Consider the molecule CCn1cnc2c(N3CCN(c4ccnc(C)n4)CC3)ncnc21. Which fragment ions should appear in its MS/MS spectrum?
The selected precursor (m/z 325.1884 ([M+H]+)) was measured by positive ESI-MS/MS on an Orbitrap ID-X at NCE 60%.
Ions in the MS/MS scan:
93.045 7
95.060 5
109.076 6
136.087 59
147.066 6
162.077 15
162.102 6
171.066 3
188.093 30
190.109 28
201.101 3
216.124 100
